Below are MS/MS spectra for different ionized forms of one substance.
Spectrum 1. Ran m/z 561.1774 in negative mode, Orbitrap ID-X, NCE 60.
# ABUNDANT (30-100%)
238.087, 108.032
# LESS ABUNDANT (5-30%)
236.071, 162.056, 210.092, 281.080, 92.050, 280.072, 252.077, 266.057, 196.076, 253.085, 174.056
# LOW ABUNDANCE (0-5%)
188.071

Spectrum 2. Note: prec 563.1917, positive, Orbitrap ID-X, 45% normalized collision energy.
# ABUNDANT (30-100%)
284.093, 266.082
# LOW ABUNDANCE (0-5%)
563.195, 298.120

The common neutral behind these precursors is 562.1847 from 561.1774 as [M-H]-, 562.1844 from 563.1917 as [M+H]+.
{"formula": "C32H26N4O6", "fragments": "from the [M-H]- precursor, 238.087 C15H12NO2-, 236.071 C15H10NO2-, 210.092 C14H12NO-, 162.056 C9H8NO2-, 108.032 C5H4N2O-", "smiles": "c12cc(OC)c(OC)cc1nccc2Oc1ccc(NC(=O)c2cc3c(n(-c4ccccc4)c2=O)CCCC3=O)nc1"}
